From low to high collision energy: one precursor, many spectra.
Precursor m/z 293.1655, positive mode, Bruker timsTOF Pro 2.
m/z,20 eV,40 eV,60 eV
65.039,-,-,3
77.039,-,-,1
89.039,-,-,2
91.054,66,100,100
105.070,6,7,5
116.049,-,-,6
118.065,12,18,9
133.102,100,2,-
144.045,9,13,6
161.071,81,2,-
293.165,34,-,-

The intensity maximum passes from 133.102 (C10H13+) at low energy to 91.054 (C7H7+) at high energy.
Which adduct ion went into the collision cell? [M+H]+
Major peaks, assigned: 161.071 C9H9N2O+; 144.045 C9H6NO+; 133.102 C10H13+; 118.065 C8H8N+; 91.054 C7H7+
Which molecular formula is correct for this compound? C19H20N2O
In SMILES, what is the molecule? CC(C)C(NC(=O)c1c[nH]c2ccccc12)c1ccccc1
